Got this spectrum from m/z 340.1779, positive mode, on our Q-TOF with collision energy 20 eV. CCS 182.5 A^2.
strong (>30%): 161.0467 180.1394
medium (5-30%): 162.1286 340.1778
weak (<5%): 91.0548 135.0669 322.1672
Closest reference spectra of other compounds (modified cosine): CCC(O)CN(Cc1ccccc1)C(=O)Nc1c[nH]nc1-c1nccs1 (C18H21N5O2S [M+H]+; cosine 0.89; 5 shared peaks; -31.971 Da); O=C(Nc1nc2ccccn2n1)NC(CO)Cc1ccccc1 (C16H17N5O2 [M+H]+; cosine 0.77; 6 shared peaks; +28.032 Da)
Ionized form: [M+H]+
Formula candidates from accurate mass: C9H23FN9O2P (+2.9 ppm), C18H21N5O2 (+3.2 ppm), C15H27F2NO3S (+7.8 ppm); 31 CHNOPSFCl formulas within 10 ppm
Molecular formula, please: C18H21N5O2
Formula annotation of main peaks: 180.1394 C11H18NO+, 162.1286 C11H16N+, 161.0467 C7H5N4O+
Top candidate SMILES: CC(C)(O)CN(Cc1ccccc1)C(=O)Nc1nnc2ccccn12
